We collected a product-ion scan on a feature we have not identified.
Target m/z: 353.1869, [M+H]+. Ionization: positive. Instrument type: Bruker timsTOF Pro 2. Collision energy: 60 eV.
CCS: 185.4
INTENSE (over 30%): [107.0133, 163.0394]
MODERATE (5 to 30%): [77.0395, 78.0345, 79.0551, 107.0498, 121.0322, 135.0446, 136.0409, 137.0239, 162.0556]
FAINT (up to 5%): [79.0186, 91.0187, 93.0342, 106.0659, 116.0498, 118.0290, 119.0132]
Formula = C21H24N2O3
Smiles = O=C(c1cccc2c1OCCO2)N(CC1CCCCC1)c1ccccn1
Name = N-(cyclohexylmethyl)-N-(pyridin-2-yl)-2,3-dihydro-1,4-benzodioxine-5-carboxamide
